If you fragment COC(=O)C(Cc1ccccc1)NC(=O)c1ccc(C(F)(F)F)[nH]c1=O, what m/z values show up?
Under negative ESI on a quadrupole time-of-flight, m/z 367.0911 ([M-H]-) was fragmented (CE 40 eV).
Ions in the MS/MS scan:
strong (>30%): 200.0204 [C8H3F3N2O-]
medium (5-30%): 116.0511 [C8H6N-] 133.0145 [C5H2F3N-] 161.0096 [C6H2F3NO-] 162.0172 [C6H3F3NO-] 175.0258 189.0044 [C7H2F3NO2-] 217.0238 [C8H4F3N2O2-] 264.0643 276.0367 [C10H7F3N2O4-]
weak (<5%): 132.0121 187.0124 [C7H2F3N2O-] 202.0115 205.0226 [C7H4F3N2O2-] 233.0293 291.0753 [C15H10F3N2O-]
CCS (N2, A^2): 182.3
